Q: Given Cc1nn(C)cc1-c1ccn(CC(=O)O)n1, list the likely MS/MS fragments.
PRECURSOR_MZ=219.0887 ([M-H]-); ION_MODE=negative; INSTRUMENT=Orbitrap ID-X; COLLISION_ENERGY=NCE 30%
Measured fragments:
over 30%: 132.0561 [C7H6N3-]. 5 to 30%: 105.0453; 117.0328; 119.0481; 160.0747 [C8H8N4-]; 173.0825 [C9H9N4-].
